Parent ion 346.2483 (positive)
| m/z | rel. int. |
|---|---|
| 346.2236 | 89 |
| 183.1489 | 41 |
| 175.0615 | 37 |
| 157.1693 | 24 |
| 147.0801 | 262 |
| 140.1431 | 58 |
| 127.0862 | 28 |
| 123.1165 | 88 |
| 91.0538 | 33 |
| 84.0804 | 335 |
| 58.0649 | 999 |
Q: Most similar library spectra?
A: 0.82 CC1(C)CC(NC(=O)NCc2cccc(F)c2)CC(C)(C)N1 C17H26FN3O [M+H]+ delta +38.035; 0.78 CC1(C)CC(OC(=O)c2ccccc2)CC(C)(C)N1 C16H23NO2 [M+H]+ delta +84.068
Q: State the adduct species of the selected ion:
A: [M+H]+
Q: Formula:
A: C20H31N3O2
Q: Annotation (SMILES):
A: C1C(NC(=O)NC2CCCOc3ccccc32)CC(C)(C)NC1(C)C
Q: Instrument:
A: Orbitrap ID-X
Q: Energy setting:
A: NCE 45%
